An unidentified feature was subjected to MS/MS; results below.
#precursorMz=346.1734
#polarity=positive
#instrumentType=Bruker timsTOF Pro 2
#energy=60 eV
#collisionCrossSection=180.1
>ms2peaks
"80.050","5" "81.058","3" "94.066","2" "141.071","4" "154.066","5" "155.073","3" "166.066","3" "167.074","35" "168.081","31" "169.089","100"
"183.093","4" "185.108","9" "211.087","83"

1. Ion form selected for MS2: [M+H]+
2. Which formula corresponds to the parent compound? C19H21F2N3O
3. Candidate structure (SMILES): c1cncc(-c2cccc(CNC(=O)NCC3C(C)(C)C3(F)F)c2)c1
